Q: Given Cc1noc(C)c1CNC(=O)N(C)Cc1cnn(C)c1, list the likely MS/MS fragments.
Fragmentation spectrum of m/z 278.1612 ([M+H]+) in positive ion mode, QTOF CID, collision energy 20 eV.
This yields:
278.1616 Th / 100
196.1090 Th / 3
181.1088 Th / 14
153.0667 Th / 41
138.0667 Th / 7
126.1034 Th / 20
110.0604 Th / 16
99.0558 Th / 5
98.0601 Th / 4
95.0607 Th / 69
83.0605 Th / 7
